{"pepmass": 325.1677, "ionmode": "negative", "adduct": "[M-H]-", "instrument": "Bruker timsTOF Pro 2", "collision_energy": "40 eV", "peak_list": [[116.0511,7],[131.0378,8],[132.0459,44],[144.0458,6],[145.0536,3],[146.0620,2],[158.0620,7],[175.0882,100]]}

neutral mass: 326.1743
precursor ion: C18H21N4O2-
fragments: 175.0882 C10H11N2O-, 158.0620 C10H8NO-, 144.0458 C9H6NO-, 132.0459 C8H6NO-, 116.0511 C8H6N-
formula: C18H22N4O2
rdbe: 10
groups: amide, lactam, benzene ring, pyrazole
name: N-[2-(2-oxo-2,3-dihydro-1H-indol-1-yl)ethyl]-2-(1,3,5-trimethyl-1H-pyrazol-4-yl)acetamide
smiles: Cc1nn(C)c(C)c1CC(=O)NCCN1C(=O)Cc2ccccc21
